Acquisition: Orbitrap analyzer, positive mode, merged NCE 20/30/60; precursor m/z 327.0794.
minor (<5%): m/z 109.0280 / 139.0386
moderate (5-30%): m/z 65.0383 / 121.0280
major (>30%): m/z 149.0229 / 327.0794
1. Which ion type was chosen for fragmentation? [M+H]+
2. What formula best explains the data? C17H14N2O3S
3. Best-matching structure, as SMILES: O1COc2cc(C(=O)Nc3nc4c(C)cc(C)cc4s3)ccc21
